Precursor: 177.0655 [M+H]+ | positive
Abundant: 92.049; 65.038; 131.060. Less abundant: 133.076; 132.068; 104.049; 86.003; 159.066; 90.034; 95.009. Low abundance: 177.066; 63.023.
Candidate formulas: C9H8N2O2 (-2.0 ppm), C4H9ClN6 (+2.8 ppm)
Which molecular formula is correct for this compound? C9H8N2O2
Report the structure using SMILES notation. C(=O)(O)c1ccc2nc(C)[nH]c2c1
MS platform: Orbitrap ID-X
Energy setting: NCE 60%
